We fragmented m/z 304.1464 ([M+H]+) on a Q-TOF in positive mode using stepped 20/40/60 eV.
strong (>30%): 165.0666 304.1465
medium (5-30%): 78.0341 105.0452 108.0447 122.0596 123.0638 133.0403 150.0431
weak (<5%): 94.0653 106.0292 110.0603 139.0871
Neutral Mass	303.1383
Formula	C16H18FN3O2
Fragments	165.0666 C8H9N2O2+, 150.0431 C7H6N2O2+, 122.0596 C7H8NO+, 108.0447 C6H6NO+, 105.0452 C6H5N2+
Smiles	COc1ccc(CNC(=O)NCCc2ccccc2F)cn1
